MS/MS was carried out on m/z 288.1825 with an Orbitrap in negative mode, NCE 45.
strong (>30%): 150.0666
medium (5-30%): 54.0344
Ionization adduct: [M-H]-
State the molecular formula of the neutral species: C15H23N5O
Proposed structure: CCc1[nH]nc(NC(=O)c2cc(C(C)(C)C)nn2C)c1C
